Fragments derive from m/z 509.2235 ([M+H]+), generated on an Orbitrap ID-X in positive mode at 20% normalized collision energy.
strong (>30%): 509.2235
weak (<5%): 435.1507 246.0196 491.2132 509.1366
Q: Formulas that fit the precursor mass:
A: C17H39ClFN6O4PS (-0.3 ppm), C24H31ClF2N6O2 (-0.6 ppm), C18H41ClN4O6S2 (+1.2 ppm), C16H32N10O7S (-2.7 ppm), C22H39Cl2N4O3P (+5.0 ppm); 159 CHNOPSFCl formulas within 5 ppm
Q: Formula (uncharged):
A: C24H31ClF2N6O2
Q: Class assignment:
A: Organoheterocyclic compounds / Benzimidazoles
Q: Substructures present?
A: alcohol, aniline nitrogen, benzene ring, piperidine, imidazole, pyrimidine, aryl chloride
Q: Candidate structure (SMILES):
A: CC1CN(c2ncc(Cl)c(Nc3ccc4c(c3)n(CCC(C)(C)O)c(=O)n4C)n2)CC(C)C1(F)F
